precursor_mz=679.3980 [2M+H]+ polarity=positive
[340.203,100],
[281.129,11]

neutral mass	339.1947
formula	C20H25N3O2
fragments	340.203 C20H26N3O2+; 281.129 C17H17N2O2+
rdbe	10
smiles	CC(=O)Nc1ccc(CNc2ccc(C(=O)NC(C)C)c(C)c2)cc1
instrument	Bruker timsTOF Pro 2
collision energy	20 eV
ccs	252.1
